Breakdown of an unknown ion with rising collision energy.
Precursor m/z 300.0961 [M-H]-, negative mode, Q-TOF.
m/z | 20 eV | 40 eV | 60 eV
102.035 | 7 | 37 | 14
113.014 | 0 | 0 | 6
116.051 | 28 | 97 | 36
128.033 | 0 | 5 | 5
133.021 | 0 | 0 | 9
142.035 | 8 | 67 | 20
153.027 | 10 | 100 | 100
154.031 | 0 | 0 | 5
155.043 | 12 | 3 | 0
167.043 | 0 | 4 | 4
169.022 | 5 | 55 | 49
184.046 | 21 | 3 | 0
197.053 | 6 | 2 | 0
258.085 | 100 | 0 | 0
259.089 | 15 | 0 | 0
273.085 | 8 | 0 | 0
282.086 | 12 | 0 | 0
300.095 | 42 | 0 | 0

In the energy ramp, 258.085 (C14H10F2N3-) starts as the base peak and 153.027 (C7H3F2N2-) ends as it.
{"fragments": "282.086 C16H10F2N3-, 258.085 C14H10F2N3-, 184.046 C8H6F2N2O-, 169.022 C7H3F2N2O-, 155.043 C7H5F2N2-, 153.027 C7H3F2N2-, 142.035 C6H4F2N2-, 116.051 C8H6N-", "formula": "C16H13F2N3O", "smiles": "CC(=O)Nc1cc(F)c(F)cc1NCc1ccccc1C#N"}
